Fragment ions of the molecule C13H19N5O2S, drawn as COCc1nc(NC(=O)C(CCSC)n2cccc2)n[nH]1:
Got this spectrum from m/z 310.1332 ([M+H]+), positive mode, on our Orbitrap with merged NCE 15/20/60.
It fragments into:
61.010 552
79.054 45
94.065 38
106.065 999
129.077 34
134.047 55
154.068 850
210.082 52
213.077 37
223.090 35
230.104 63
250.112 34
261.081 106
262.130 67
278.107 59
310.133 336
